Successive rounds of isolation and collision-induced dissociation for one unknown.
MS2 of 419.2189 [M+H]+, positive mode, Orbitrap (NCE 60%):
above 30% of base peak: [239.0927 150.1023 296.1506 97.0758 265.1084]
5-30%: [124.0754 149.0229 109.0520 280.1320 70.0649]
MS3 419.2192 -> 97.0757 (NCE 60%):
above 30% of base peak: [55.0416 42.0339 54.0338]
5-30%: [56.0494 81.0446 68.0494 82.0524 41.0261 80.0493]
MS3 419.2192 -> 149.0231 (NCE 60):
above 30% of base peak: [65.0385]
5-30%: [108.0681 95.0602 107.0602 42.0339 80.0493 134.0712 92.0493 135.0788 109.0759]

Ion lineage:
C23H27N6O2+ -(C18H18N4O2)-> C5H9N2+
FORMULA: C23H26N6O2
SMILES: COc1ccccc1NC(=O)Nc1cccc(-c2ccc(N3CCN(C)CC3)nn2)c1
